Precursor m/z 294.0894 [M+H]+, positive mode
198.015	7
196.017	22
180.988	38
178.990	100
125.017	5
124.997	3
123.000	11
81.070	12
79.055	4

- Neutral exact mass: 293.0819
- Anyone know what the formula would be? C15H16ClNO3
- What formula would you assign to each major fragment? 196.017 C9H7ClNO2+, 178.990 C9H4ClO2+, 125.017 C7H6Cl+, 123.000 C7H4Cl+, 81.070 C6H9+, 79.055 C6H7+
- What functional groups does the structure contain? amide; alcohol; benzene ring; furan; aryl chloride
- Structure, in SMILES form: o1c(C(=O)NC(C)(CO)C2CC2)c(Cl)c2ccccc12
- Instrument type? Bruker timsTOF Pro 2
- Collision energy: 40 eV
- CCS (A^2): 165.3
